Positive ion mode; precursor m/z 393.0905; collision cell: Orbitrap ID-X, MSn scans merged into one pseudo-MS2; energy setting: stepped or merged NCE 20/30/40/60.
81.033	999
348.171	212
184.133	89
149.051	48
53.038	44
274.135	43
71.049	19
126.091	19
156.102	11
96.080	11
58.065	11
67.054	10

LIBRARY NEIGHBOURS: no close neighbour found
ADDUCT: [M+H]+
NEUTRAL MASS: 392.0831
CANDIDATE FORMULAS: C21H16N2O4S (+0.4 ppm), C21H22ClFS2 (-0.8 ppm), C14H20ClF3O7 (-4.4 ppm); 100 CHNOPSFCl formulas within 5 ppm
FORMULA: C21H16N2O4S
SMILES: n1c(N(Cc2ccco2)C(=O)c2ccc(C(=O)OC)cc2)sc2ccccc12
